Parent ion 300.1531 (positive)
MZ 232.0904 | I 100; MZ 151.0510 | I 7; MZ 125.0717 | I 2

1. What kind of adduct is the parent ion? [M+H]+
2. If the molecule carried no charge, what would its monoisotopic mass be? 299.1445
3. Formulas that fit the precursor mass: C12H24F2NO3P (-1.2 ppm), C14H19F2N3O2 (+4.3 ppm), C19H22ClN (+5.8 ppm), C9H17F4N7 (-7.8 ppm); 25 CHNOPSFCl formulas within 10 ppm
4. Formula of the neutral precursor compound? C14H19F2N3O2
5. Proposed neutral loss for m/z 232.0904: C5H8
6. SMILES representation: O=C(NCc1ccnc(OC2CCCC2)c1)NCC(F)F
7. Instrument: Bruker timsTOF Pro 2
8. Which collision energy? 20 eV
9. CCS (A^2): 169.7
